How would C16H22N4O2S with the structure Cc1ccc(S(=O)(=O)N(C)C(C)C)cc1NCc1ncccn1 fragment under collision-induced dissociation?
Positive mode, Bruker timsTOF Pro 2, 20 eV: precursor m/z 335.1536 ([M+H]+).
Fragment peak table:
>30%: m/z 293.1072 [C13H17N4O2S+] 198.1028 [C12H12N3+] 171.0919
5-30%: m/z 335.1540 [C16H23N4O2S+]
<5%: m/z 262.0647 [C12H12N3O2S+] 216.1133
CCS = 178.8
